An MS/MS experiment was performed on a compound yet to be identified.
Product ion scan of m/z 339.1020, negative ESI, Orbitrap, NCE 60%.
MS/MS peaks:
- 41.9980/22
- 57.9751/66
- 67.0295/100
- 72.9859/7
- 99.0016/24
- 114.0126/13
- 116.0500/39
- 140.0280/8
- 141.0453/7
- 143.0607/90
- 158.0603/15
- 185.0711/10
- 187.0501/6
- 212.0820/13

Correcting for [M-H]-, the parent compound comes out at 339.1020 + 1.0073 = 340.1093 Da.
Candidate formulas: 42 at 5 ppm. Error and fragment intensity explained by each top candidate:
C15H20N2O5S 0.0 ppm, 95%
C16H21FN2OS2 +3.9 ppm, 95%
C16H16N6OS -4.0 ppm, 100%
C8H18ClFN10S -4.8 ppm, 95%
m/z 114.0126 fits C16H16N6OS (as C3H4N3S-) and rules out C15H20N2O5S.
Fragments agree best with C16H16N6OS, which has 12 rings plus double bonds and a -4.0 ppm error.
Breaking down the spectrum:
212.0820 C12H10N3O-, loss of C4H5N3S
185.0711 C11H9N2O-, loss of C5H6N4S
158.0603 C10H8NO-, loss of C6H7N5S
143.0607 C9H7N2-, loss of C7H8N4OS
116.0500 C8H6N-, loss of C8H9N5OS
114.0126 C3H4N3S-, loss of C13H11N3O
99.0016 C3H3N2S-, loss of C13H12N4O
67.0295 C3H3N2-, loss of C13H12N4OS
41.9980 CNO-, loss of C15H15N5S; cyanate
Substructures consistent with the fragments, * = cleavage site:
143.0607 *c1cccc(-n2cccn2)c1
114.0126 *N(*)c1nnc(C)s1
99.0016 *c1nnc(C)s1
67.0295 *n1cccn1
The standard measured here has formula C16H16N6OS and structure Cc1nnc(N2CC(NC(=O)c3cccc(-n4cccn4)c3)C2)s1.
